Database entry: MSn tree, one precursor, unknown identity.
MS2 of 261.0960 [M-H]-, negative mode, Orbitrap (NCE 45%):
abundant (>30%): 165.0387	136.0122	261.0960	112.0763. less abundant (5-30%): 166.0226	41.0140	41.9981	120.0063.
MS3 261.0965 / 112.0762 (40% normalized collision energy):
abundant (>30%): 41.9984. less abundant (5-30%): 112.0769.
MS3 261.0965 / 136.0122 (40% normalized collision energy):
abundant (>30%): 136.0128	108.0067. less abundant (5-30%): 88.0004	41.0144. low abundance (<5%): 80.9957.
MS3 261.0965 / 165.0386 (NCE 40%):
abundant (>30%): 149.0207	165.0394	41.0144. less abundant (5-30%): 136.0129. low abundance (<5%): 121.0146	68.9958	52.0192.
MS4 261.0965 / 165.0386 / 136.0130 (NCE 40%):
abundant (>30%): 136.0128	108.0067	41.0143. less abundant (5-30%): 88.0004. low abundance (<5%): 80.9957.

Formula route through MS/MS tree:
C10H12F3N4O-, minus C4H2F3N3 gives C6H10NO-
C10H12F3N4O-, minus C7H11NO gives C3HF3N3-
C10H12F3N4O-, minus C6H8O gives C4H4F3N4-, minus CH3N gives C3HF3N3-
formula	C10H13F3N4O
smiles	[nH]1nc(C(F)(F)F)nc1CNC(=O)C1CCCC1
